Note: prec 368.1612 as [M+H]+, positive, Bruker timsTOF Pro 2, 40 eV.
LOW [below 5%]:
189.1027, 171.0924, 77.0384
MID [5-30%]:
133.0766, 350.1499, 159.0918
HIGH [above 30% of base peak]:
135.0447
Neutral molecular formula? C20H21N3O4. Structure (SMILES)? CC1CN(CC(=O)NCc2ccc3c(c2)OCO3)c2ccccc2NC1=O. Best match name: N-[(1,3-dioxaindan-5-yl)methyl]-2-(3-methyl-4-oxo-2,3,4,5-tetrahydro-1H-1,5-benzodiazepin-1-yl)acetamide.
